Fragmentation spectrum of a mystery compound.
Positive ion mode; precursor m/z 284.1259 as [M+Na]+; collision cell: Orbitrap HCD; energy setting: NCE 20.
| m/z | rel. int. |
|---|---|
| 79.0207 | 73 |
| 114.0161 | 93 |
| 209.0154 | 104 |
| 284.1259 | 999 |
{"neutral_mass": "261.1365", "precursor_ion": "C15H19NNaO3+", "formula": "C15H19NO3", "rdbe": "7", "groups": "carboxylic acid, amide, benzene ring, piperidine", "smiles": "Cc1cccc(C)c1C(=O)N1CCCC(C(=O)O)C1"}
